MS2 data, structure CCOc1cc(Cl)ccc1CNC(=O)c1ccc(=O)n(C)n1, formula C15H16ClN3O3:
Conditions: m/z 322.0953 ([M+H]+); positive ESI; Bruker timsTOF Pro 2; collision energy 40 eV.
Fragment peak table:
**Large** 105.071 [C8H9+],141.010 [C7H6ClO+],169.042 [C9H10ClO+]
**Medium** 110.046,113.016 [C6H6Cl+],125.016 [C7H6Cl+],133.064,134.073,137.036,153.024,154.007 [C7H5ClNO+],155.028 [C8H8ClO+],156.023 [C7H7ClNO+],166.063
